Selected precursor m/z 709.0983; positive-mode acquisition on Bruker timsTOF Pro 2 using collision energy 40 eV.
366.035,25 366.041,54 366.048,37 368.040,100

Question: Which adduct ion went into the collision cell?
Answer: [2M+Na]+
Question: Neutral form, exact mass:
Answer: 343.0532
Question: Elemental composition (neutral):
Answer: C13H18BrN3O3
